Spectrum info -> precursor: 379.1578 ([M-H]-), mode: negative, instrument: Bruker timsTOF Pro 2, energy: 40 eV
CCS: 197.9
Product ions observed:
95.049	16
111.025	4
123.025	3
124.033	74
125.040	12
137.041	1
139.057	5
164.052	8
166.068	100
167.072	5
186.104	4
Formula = C21H21FN4O2
Groups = urea; benzene ring; pyrazole; aryl fluoride
Smiles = Cc1cc(NC(=O)N2CCOc3ccc(F)cc3C2)nn1Cc1ccccc1
